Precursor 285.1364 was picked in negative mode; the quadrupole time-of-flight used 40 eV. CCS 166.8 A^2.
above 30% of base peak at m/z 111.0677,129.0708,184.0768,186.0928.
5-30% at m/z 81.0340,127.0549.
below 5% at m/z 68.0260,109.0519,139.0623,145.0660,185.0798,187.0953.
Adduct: [M-H]-
Formula: C15H18N4O2
Smiles: C1Cc2ccccc2CC1(O)C(=O)N(C)Cc1nnc[nH]1
